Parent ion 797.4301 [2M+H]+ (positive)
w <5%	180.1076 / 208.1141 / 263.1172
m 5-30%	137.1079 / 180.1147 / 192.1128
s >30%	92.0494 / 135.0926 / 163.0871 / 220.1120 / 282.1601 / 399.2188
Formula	C25H26N4O
Fragments	220.1120 C16H14N+; 163.0871 C9H11N2O+; 92.0494 C6H6N+
Rdbe	15
Smiles	c1ccc(C(CNC(=O)N(CC)Cc2ccncc2)c2c[nH]c3ccccc23)cc1
Instrument	Bruker timsTOF Pro 2
Collision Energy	60 eV
Ccs	281.8
